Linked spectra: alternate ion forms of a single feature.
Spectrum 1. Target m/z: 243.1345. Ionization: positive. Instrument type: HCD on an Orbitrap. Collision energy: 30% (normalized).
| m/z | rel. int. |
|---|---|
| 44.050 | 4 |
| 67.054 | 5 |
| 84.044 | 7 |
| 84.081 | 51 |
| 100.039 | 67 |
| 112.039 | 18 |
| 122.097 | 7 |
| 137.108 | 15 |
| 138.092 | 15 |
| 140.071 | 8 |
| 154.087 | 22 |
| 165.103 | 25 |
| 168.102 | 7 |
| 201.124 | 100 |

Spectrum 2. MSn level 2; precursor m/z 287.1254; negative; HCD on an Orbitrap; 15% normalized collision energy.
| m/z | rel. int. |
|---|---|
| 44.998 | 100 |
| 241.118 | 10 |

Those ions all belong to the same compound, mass 242.1272 from 243.1345 as [M+H]+, 242.1272 from 287.1254 as [M+HCOO]-.
formula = C11H18N2O4
fragments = from the [M+HCOO]- precursor, 241.118 C11H17N2O4-; 44.998 CHO2-
class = Carboxylic acid derivatives
name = UNII-73HDP58ZFK
smiles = CC(=O)N(O)CCCCCN1C(=O)CCC1=O
